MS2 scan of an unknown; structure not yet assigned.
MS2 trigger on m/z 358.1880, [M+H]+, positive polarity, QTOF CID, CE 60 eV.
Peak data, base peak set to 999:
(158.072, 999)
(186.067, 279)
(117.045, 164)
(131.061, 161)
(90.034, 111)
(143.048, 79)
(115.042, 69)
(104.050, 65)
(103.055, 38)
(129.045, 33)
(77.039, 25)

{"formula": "C18H23N5O3", "smiles": "COCCN1CCCN(C(=O)c2ccc(-c3ncn(C)n3)cc2)CC1=O"}
